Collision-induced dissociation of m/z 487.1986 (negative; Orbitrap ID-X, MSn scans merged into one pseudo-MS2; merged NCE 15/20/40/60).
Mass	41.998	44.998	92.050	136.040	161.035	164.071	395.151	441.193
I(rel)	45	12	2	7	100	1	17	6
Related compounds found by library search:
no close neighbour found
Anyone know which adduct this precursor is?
[M+HCOO]-
Determine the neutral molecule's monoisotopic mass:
442.2005
Formula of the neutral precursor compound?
C26H26N4O3
Which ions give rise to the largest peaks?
441.193 C26H25N4O3-; 395.151 C24H19N4O2-; 161.035 C8H5N2O2-; 136.040 C7H6NO2-; 44.998 CHO2-; 41.998 CNO-
Diagnostic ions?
41.998 = cyanate
Name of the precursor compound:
ETHYL 2-({[2-(1-METHYL-1H-INDOL-3-YL)-2-(PYRIDIN-3-YL)ETHYL]CARBAMOYL}AMINO)BENZOATE
SMILES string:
CCOC(=O)c1ccccc1NC(=O)NCC(c1cccnc1)c1cn(C)c2ccccc12
